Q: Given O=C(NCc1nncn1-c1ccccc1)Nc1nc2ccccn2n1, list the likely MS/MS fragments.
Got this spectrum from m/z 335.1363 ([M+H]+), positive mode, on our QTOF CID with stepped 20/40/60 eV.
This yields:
+++ >30%: 146.0722 / 161.0466 / 175.0985
++ 5-30%: 131.0611 / 135.0672 / 158.0720 / 335.1361
+ <5%: 77.0389
Ion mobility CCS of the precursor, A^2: 179.3
